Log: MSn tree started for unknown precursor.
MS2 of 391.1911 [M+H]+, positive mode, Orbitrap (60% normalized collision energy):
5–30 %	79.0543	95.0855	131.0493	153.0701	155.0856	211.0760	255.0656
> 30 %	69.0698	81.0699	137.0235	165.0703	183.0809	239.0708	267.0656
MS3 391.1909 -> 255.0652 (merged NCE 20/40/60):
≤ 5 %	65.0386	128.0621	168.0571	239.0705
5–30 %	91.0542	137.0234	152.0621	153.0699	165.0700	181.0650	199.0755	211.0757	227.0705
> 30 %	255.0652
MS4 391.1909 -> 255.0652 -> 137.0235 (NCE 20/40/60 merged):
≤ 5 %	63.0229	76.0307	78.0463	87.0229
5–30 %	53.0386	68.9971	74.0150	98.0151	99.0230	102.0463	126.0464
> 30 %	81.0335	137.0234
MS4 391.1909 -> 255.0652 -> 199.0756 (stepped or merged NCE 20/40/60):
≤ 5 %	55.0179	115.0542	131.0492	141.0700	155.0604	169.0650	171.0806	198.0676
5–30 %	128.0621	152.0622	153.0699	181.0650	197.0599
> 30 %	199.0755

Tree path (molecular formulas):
C25H27O4+ -(C10H16)-> C15H11O4+ -(C2O2)-> C13H11O2+
Elemental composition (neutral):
C25H26O4
Chemical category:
Isoflavonoids / Isoflav-2-enes
Predicted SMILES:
CC(C)=CCCC(C)=CCc1cc(-c2coc3cc(O)ccc3c2=O)ccc1O
Best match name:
Corylifol A
Which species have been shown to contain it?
Cullen corylifolium
